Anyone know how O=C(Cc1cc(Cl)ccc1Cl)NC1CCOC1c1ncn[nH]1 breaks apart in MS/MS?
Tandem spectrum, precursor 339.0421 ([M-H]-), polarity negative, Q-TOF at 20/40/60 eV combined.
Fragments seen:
        mz          I Annotation
================================
    98.036          3   C3H4N3O-
   108.055          2    C5H6N3-
   123.068          3    C5H7N4-
   153.077        100   C6H9N4O-
   158.977          5   C7H5Cl2-
   179.057         15  C7H7N4O2-
   184.957          2  C8H3Cl2O-
   339.041         20 C14H13Cl2N4O2-
CCS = 246.9
